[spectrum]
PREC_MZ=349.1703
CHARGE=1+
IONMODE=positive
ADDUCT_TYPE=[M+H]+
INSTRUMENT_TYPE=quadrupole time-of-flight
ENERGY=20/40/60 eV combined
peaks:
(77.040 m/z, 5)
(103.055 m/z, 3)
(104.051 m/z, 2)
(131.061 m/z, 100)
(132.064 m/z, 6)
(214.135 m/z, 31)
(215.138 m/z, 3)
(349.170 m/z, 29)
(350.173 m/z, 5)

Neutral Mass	348.1620
Precursor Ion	C17H25N4O2S+
Formula	C17H24N4O2S
Groups	sulfone, tertiary amine, benzene ring, piperidine, pyrazole
Smiles	O=S1(=O)CCN(C2CCN(Cc3ccc4cn[nH]c4c3)CC2)CC1
